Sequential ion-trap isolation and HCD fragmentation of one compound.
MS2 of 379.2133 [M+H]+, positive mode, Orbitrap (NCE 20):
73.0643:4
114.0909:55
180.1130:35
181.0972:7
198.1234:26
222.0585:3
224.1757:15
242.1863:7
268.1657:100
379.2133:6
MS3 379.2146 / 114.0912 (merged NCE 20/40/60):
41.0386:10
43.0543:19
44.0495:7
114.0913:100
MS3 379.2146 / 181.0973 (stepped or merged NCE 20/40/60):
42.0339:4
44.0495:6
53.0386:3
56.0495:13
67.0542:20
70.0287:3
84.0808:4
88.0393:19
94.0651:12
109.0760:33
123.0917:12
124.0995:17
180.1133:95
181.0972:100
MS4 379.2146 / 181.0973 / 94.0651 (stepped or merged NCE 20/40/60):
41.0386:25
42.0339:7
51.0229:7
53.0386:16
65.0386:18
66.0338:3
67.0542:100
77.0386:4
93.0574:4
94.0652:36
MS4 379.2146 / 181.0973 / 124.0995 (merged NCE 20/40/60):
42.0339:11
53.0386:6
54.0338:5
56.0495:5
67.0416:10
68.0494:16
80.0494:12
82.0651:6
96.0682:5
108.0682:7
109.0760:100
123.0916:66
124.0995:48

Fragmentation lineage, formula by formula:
C19H28FN4O3+, minus C13H16FN3O2 gives C6H12NO+
C19H28FN4O3+, minus C10H15FN2O gives C9H13N2O2+, minus C3H5NO2 gives C6H8N+
C19H28FN4O3+, minus C10H15FN2O gives C9H13N2O2+, minus C2HO2 gives C7H12N2+
Which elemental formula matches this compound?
C19H27FN4O3
Resolved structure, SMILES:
c1(F)ccccc1NC(=O)N1CCCC(C(=O)NCCNC(=O)C(C)C)C1
